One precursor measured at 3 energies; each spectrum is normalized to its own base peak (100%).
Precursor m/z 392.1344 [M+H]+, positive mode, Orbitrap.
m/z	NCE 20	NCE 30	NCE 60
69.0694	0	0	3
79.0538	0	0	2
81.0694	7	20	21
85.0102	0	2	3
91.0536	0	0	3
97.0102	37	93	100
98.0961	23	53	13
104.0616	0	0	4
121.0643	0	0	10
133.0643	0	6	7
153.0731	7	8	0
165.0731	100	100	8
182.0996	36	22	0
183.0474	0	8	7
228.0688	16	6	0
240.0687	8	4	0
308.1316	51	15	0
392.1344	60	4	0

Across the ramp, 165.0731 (C10H13S+) is the base peak at the low end and 97.0102 (C5H5S+) at the high end.
Q: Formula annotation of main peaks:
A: 308.1316 C16H22NO3S+, 228.0688 C10H14NO3S+, 182.0996 C10H16NS+, 165.0731 C10H13S+, 98.0961 C6H12N+, 97.0102 C5H5S+, 81.0694 C6H9+
Q: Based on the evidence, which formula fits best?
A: C20H25NO3S2
Q: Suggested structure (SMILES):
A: O=S(C)(=O)c1ccc(CCC(=O)NCC2(c3cccs3)CCCC2)cc1
